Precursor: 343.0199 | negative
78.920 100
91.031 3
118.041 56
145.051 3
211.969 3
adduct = [M-H]-
formula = C15H13BrN4O
diagnostic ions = 78.920 = bromide
smiles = Cc1cc(Br)cc(C(=O)NCc2nc3cccnc3[nH]2)c1
instrument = Bruker timsTOF Pro 2
collision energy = 60 eV
ccs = 176.5
